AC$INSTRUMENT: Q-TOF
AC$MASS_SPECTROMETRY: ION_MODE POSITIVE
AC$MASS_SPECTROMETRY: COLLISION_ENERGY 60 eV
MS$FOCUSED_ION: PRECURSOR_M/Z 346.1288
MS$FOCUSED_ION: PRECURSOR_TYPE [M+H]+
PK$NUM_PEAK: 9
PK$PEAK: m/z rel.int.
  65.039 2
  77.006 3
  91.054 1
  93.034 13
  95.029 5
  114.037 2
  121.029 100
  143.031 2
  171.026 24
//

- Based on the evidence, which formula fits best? C16H21F2NO3S
- Predicted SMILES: CCC1(CC)CN(C(=O)c2ccc(OC(F)F)cc2)CCS1=O
- What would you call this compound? 4-[4-(difluoromethoxy)benzoyl]-2,2-diethyl-1lambda4-thiomorpholin-1-one
